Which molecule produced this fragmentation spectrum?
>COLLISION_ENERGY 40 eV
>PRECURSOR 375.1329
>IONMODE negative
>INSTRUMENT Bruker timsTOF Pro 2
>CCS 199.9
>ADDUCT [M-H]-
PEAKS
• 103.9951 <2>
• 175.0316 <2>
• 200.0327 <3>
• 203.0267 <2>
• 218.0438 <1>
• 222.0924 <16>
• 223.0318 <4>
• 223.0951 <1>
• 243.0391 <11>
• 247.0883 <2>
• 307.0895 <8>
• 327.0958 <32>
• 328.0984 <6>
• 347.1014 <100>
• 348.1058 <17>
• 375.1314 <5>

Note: [M-H]- assumed; M = 375.1329 + 1.0073 = 376.1402 Da.
Accurate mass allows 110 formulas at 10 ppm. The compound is C20H19F3N2O2 (+0.8 ppm, 11 rings plus double bonds).
Consistent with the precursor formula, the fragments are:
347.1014 C18H14F3N2O2-, loss of ethylene (C2H4)
327.0958 C18H13F2N2O2-, loss of C2H5F
307.0895 C18H12FN2O2-, loss of C2H6F2
243.0391 C10H6F3N2O2-, loss of C10H12
222.0924 C15H12NO-, loss of C5H6F3NO
200.0327 C9H5F3NO-, loss of C11H13NO
Top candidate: 4-cyclobutyl-N-{4-[(2,2,2-trifluoroethyl)carbamoyl]phenyl}benzamide, C20H19F3N2O2, SMILES FC(F)(F)CNC(=O)c1ccc(NC(=O)c2ccc(C3CCC3)cc2)cc1
